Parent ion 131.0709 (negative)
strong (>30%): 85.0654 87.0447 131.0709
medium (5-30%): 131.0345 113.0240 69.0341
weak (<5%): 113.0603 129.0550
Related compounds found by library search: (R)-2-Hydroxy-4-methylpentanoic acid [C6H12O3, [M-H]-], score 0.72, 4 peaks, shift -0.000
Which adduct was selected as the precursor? [M-H]-
Which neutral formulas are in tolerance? C6H12O3 (-3.5 ppm)
Write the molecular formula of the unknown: C6H12O3
What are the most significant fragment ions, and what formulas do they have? 87.0447 C4H7O2-, 85.0654 C5H9O-, 69.0341 C4H5O-
Instrument: Orbitrap ID-X
Collision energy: 20% (normalized)
